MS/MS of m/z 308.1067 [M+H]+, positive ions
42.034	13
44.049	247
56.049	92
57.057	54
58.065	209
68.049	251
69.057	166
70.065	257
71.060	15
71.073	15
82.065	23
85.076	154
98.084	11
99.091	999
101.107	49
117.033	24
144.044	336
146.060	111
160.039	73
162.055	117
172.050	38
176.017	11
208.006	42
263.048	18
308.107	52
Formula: C14H17N3O3S
Class: Organoheterocyclic compounds > Isoquinolines and derivatives > Isoquinolones and derivatives
Groups: secondary amine, sulfonamide, benzene ring, pyridine
Smiles: O=c1[nH]ccc2c(S(=O)(=O)N3CCCNCC3)cccc12
Name: Hydroxyfasudil
Instrument: Orbitrap ID-X
Collision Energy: NCE 45
